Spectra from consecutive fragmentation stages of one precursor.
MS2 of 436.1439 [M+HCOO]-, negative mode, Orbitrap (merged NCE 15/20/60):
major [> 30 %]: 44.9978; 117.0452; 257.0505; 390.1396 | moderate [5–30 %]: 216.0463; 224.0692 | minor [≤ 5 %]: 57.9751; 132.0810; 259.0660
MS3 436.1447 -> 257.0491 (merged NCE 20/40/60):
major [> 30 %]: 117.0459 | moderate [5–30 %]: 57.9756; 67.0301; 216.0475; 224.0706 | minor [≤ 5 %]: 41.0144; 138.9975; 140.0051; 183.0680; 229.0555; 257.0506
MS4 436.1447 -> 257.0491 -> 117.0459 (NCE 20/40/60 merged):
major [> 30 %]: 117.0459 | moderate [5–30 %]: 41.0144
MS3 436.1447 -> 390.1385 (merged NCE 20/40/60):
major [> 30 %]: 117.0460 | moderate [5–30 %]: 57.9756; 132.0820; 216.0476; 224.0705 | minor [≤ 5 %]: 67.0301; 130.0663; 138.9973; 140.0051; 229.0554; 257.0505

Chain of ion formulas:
C22H22N5O3S- -(C10H13NO2)-> C12H9N4OS-
C22H22N5O3S- -(CH2O2)-> C21H20N5OS-
Formula: C21H21N5OS
Smiles: c1ccccc1N1CCn2c(SCC(=O)N3CCCc4ccccc43)nnc21
